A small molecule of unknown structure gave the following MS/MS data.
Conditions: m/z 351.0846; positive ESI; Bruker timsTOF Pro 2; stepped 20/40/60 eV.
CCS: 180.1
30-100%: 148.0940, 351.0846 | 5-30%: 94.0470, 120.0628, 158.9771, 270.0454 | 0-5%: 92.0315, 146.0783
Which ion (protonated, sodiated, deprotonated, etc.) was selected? [M+H]+
Determine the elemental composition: C15H18Cl2F2N2O
Annotated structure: c1cc(Cl)c(Cl)cc1CC(=O)NC1CCN(CC(F)F)CC1
